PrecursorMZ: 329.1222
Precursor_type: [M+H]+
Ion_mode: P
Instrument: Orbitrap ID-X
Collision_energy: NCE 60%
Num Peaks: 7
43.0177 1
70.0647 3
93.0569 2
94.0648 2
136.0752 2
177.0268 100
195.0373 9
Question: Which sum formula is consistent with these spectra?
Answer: C14H15F3N4O2
Question: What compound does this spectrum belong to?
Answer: 5-METHYL-3-{1-[1-METHYL-3-(TRIFLUOROMETHYL)-1H-PYRAZOLE-5-CARBONYL]PYRROLIDIN-2-YL}-1,2-OXAZOLE
Question: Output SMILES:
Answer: c1(C(F)(F)F)cc(C(=O)N2CCCC2c2cc(C)on2)n(C)n1
